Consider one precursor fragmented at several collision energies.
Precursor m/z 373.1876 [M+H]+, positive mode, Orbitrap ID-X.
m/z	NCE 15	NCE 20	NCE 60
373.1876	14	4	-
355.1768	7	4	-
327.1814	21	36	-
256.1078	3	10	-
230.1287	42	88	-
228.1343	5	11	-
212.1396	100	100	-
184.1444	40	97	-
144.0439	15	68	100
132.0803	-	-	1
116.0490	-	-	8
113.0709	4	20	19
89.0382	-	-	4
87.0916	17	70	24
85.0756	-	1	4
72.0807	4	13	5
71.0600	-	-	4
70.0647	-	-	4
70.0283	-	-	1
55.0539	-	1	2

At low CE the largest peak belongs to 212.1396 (C10H18N3O2+); by high CE, 144.0439 (C9H6NO+) is largest.
fragments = 327.1814 C18H23N4O2+; 256.1078 C14H14N3O2+; 230.1287 C13H16N3O+; 228.1343 C10H18N3O3+; 212.1396 C10H18N3O2+; 184.1444 C9H18N3O+; 144.0439 C9H6NO+; 113.0709 C5H9N2O+
formula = C19H24N4O4
smiles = CC(C)C(NC(=O)N1CCN(C(=O)c2cc3ccccc3[nH]2)CC1)C(=O)O
